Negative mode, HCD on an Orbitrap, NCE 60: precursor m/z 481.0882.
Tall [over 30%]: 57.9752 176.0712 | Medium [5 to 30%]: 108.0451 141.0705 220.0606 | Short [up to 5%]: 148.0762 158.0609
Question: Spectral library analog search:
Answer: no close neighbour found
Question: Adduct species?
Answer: [M-H]-
Question: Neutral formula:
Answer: C24H22N2O5S2
Question: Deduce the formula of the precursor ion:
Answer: C24H21N2O5S2-
Question: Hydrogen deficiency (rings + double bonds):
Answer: 15
Question: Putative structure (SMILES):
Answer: CC(=Cc1ccccc1)C=C1SC(=S)N(CCCC(=O)Nc2ccc(C(=O)O)c(O)c2)C1=O
